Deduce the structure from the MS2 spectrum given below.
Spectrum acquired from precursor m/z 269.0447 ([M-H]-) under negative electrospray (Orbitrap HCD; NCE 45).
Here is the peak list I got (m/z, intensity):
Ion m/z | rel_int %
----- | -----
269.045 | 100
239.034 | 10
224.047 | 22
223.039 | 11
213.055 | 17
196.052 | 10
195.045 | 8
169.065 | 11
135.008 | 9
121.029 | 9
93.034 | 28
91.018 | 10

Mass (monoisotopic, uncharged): 270.0528. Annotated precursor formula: C15H9O5-. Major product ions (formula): 224.047 C14H8O3-; 223.039 C14H7O3-; 93.034 C6H5O-. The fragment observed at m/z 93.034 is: C6H5O-. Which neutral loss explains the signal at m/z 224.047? CHO2. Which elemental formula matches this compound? C15H10O5. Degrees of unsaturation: 11. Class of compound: Flavonoids / Flavones. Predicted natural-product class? Shikimates and Phenylpropanoids / Flavonoids. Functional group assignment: phenol; benzene ring. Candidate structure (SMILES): O=c1c(O)c(-c2ccc(O)cc2)oc2cc(O)ccc12. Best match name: 3,7,4'-Trihydroxyflavone.
